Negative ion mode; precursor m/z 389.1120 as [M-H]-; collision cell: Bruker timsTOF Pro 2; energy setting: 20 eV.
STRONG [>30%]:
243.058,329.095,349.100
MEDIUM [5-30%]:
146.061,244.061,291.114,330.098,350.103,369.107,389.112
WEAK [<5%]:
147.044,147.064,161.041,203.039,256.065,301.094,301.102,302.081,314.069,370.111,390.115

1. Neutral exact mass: 390.1191
2. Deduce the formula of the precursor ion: C20H16F3N2O3-
3. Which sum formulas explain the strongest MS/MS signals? 369.107 C20H15F2N2O3-; 349.100 C20H14FN2O3-; 329.095 C20H13N2O3-; 291.114 C18H15N2O2-; 146.061 C9H8NO-
4. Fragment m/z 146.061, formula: C9H8NO-
5. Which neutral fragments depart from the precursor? FH (hydrogen fluoride) to 369.107
6. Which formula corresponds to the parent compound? C20H17F3N2O3
7. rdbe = 12
8. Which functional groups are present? amide; methoxy; nitrile; benzene ring; trifluoromethyl
9. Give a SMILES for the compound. c12ccccc1OC(C(F)(F)F)C(C(=O)NCc1ccc(C#N)c(OC)c1)C2
